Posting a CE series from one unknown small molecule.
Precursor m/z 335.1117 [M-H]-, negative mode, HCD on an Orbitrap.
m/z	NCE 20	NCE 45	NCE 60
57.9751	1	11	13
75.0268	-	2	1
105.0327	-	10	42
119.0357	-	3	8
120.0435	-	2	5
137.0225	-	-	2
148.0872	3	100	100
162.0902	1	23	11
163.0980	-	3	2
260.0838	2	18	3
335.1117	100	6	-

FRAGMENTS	260.0838 C11H12N6S-
FORMULA	C14H20N6S2
SMILES	CC(C)Cc1cc(-c2nn3c(CSC(C)C)nnc3s2)n[nH]1
